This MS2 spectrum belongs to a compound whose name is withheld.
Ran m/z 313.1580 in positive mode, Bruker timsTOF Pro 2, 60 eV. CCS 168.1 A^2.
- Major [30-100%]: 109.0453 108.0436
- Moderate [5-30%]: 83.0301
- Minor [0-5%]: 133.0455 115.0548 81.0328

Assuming [M+H]+, subtracting the adduct gives 313.1580 - 1.0073 = 312.1507 Da for the neutral.
Tolerance 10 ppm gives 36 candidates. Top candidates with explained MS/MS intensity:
C13H18F2N6O -0.9 ppm, 100%
C16H17FN6 +2.7 ppm, 100%
C15H22ClFN4 -3.1 ppm, 100%
C15H21FN2O4 +7.0 ppm, 100%
C13H21FN6S -8.1 ppm, 100%
Coverage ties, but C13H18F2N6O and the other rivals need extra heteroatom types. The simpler C16H17FN6 is right (+2.7 ppm; RDBE 11).
Main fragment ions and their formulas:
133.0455 C9H6F+, loss of C7H12N6
115.0548 C9H7+, loss of C7H11FN6
109.0453 C7H6F+, loss of C9H12N6; fluorobenzyl
Identified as Cn1nnc2c(NCC3(c4cccc(F)c4)CCC3)ncnc21 (molecular formula C16H17FN6).
